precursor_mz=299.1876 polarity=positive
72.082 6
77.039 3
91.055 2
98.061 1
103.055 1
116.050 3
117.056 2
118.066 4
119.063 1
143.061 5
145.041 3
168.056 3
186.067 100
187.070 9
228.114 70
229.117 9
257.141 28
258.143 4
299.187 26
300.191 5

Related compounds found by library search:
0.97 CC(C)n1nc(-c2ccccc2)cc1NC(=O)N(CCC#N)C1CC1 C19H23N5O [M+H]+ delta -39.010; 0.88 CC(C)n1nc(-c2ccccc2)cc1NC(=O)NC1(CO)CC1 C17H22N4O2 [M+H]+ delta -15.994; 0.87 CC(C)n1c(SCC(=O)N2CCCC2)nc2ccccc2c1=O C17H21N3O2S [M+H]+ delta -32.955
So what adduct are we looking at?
[M+H]+
Candidate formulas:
C14H23FN4O2 (-0.6 ppm), C17H22N4O (+3.2 ppm), C13H27FO6 (+3.9 ppm), C13H28ClFN2O2 (-6.7 ppm), C12H22F4N4 (+7.6 ppm); 16 CHNOPSFCl formulas within 10 ppm
Composition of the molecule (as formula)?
C17H22N4O
Suggested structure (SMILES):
CC(C)n1nc(-c2ccccc2)cc1NC(=O)N1CCCC1
Which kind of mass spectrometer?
Bruker timsTOF Pro 2
Which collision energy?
20/40/60 eV combined
Collision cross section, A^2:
177.7
